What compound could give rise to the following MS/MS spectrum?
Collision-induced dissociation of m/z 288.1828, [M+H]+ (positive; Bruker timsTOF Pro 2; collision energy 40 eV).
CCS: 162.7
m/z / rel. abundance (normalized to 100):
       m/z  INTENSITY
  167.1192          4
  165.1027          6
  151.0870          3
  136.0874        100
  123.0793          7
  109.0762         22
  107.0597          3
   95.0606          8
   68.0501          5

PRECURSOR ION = C15H22N5O+
FRAGMENTS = 136.0874 C7H10N3+; 109.0762 C6H9N2+; 95.0606 C5H7N2+
FORMULA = C15H21N5O
GROUPS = tertiary amine; imidazole
SMILES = Cn1ccnc1C1OCCC1CN1CCn2ccnc2C1
